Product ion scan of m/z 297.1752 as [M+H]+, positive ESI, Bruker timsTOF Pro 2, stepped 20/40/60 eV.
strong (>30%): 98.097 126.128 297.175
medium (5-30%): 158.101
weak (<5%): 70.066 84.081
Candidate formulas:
C9H19F3N8 (-1.9 ppm), C12H29N2O2PS (-2.7 ppm), C14H24N4OS (+2.8 ppm), C13H29ClN2OS (-3.3 ppm), C11H28N4OS2 (-8.5 ppm); 18 CHNOPSFCl formulas within 10 ppm
Empirical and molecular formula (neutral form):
C14H24N4OS
Parent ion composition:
C14H25N4OS+
Product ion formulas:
158.101 C8H16NS+, 126.128 C8H16N+, 98.097 C6H12N+, 84.081 C5H10N+, 70.066 C4H8N+
Write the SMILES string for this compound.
CN1CCCCC1CCSc1nnc(CO)n1C1CC1
Identified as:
(4-cyclopropyl-5-{[2-(1-methylpiperidin-2-yl)ethyl]sulfanyl}-4H-1,2,4-triazol-3-yl)methanol
